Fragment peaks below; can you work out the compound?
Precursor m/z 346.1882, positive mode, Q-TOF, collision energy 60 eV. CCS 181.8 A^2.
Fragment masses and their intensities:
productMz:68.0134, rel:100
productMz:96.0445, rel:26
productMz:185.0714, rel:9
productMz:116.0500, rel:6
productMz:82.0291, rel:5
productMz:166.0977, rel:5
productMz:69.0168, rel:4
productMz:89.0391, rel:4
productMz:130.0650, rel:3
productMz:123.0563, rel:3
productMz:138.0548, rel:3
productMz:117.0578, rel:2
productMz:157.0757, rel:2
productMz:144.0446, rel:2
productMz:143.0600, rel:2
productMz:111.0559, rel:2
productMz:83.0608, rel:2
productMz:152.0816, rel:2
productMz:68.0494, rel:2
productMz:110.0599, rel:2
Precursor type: [M+H]+
Neutral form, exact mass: 345.1801
The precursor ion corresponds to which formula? C17H24N5O3+
Peak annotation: 166.0977 C8H12N3O+; 138.0548 C7H8NO2+; 123.0563 C6H7N2O+; 96.0445 C5H6NO+; 82.0291 C4H4NO+; 68.0134 C3H2NO+
Fragment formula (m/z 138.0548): C7H8NO2+
What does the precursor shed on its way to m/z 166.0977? C9H12N2O2
Formula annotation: C17H23N5O3
Hydrogen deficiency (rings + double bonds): 9
Q: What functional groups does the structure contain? amide, methoxy, piperazine, pyrimidine
Please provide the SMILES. c1(OC)cc(C)nc(N2CCN(C(=O)c3c(CC)noc3C)CC2)n1
